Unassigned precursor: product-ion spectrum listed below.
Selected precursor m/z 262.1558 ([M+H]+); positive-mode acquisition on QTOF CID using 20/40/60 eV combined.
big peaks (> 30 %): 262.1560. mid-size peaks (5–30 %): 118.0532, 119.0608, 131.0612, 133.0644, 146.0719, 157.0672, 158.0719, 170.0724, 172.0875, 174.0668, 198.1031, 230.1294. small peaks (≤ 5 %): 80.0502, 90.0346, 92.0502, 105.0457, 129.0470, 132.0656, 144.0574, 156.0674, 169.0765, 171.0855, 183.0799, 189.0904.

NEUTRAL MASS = 261.1477
PRECURSOR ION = C14H20N3O2+
FRAGMENTS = 230.1294 C13H16N3O+, 198.1031 C12H12N3+, 174.0668 C9H8N3O+, 158.0719 C9H8N3+, 146.0719 C8H8N3+
NEUTRAL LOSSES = CH4O (methanol) to 230.1294
FORMULA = C14H19N3O2
RDBE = 7
GROUPS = methoxy, benzene ring, pyrrolidine, imidazole
SMILES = c12ccccc1[nH]c(N1CC(OC)CC1COC)n2
